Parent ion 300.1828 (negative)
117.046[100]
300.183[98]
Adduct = [M-H]-
Candidate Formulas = C16H23N5O (-0.6 ppm), C8H25ClFN9 (-1.6 ppm), C13H24FN5O2 (-4.4 ppm); 6 CHNOPSFCl formulas within 5 ppm
Formula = C16H23N5O
Fragments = 117.046 C7H5N2-
Smiles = CC(CNC(=O)c1ccc2cc[nH]c2n1)N1CCN(C)CC1
Instrument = Orbitrap ID-X
Collision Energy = NCE 20/45/60 merged
